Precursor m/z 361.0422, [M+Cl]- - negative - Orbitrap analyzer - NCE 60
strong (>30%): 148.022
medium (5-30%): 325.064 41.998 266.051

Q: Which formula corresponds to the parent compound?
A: C17H14N2O3S
Q: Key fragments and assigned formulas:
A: 325.064 C17H13N2O3S-; 266.051 C15H10N2OS-; 41.998 CNO-
Q: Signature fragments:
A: 41.998 = cyanate
Q: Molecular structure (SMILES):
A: COC(=O)c1ccc(NC(=O)c2ccc3nc(C)sc3c2)cc1
